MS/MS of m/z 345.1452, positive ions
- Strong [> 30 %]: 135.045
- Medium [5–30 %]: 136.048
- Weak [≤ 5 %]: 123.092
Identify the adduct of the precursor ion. [M+H]+
Formulas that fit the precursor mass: C13H23F3N2O3S (-0.7 ppm), C18H20N2O5 (+2.0 ppm), C13H20F4N2O4 (+5.8 ppm), C23H20O3 (-9.7 ppm); 71 CHNOPSFCl formulas within 10 ppm
Identify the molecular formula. C18H20N2O5
Translate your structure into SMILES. O=C(O)c1coc(CN(Cc2ccc3c(c2)OCO3)C2CCCC2)n1
Instrument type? Bruker timsTOF Pro 2
Collision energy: 20 eV
Collision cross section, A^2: 179.1
